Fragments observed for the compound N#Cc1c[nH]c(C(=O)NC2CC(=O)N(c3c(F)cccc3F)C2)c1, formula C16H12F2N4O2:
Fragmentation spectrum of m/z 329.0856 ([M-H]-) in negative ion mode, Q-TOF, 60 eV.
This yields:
M/Z | norm. int. | annotation
----- | ----- | -----
91.030 | 100 | C5H3N2-
128.031 | 8 | C6H4F2N-
116.025 | 8 | C6H2N3-
134.036 | 4 | C6H4N3O-
158.036 | 4 | C8H4N3O-
